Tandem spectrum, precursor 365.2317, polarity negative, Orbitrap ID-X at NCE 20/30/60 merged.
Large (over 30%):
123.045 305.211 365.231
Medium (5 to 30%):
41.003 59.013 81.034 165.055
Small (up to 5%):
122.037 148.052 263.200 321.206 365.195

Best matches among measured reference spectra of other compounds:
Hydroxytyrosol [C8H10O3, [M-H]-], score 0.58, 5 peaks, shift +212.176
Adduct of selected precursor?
[M-H]-
Neutral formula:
C21H34O5
What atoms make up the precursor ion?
C21H33O5-
Product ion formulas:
321.206 C19H29O4-; 305.211 C19H29O3-; 165.055 C9H9O3-; 148.052 C9H8O2-; 123.045 C7H7O2-; 81.034 C5H5O-; 59.013 C2H3O2-; 41.003 C2HO-
Which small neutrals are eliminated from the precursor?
C2H4O2 (acetic acid) to 305.211
Compound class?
Fatty Acyls / Fatty alcohols
Chemical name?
[(2R,12S)-1-(3,5-dihydroxyphenyl)-12-hydroxytridecan-2-yl] acetate
Best-matching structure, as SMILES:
CC(=O)OC(CCCCCCCCCC(C)O)Cc1cc(O)cc(O)c1
